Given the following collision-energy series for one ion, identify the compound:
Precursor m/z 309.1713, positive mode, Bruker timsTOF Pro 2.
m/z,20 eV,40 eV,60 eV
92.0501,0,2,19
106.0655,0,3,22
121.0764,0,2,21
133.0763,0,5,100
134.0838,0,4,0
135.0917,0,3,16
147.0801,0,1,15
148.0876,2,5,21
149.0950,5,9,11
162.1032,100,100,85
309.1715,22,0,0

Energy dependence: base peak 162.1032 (C9H12N3+) at low CE -> 133.0763 (C8H9N2+) at high CE.
ADDUCT	[M+H]+
FRAGMENTS	162.1032 C9H12N3+; 148.0876 C8H10N3+; 135.0917 C8H11N2+; 133.0763 C8H9N2+; 121.0764 C7H9N2+; 106.0655 C7H8N+; 92.0501 C6H6N+
FORMULA	C18H20N4O
SMILES	Cc1ncc2c(n1)CN(CC(=O)N1CCc3ccccc31)CC2
NAME	1-(2,3-dihydro-1H-indol-1-yl)-2-{2-methyl-5H,6H,7H,8H-pyrido[3,4-d]pyrimidin-7-yl}ethan-1-one
